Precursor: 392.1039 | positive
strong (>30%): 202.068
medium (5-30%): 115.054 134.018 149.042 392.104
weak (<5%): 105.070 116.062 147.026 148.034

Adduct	[M+H]+
Formula	C19H16F3N3OS
Precursor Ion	C19H17F3N3OS+
Smiles	Cc1sc(CCNC(=O)c2ccc(C(F)(F)F)nc2)nc1-c1ccccc1
Instrument	Orbitrap ID-X
Collision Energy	merged NCE 20/30/60
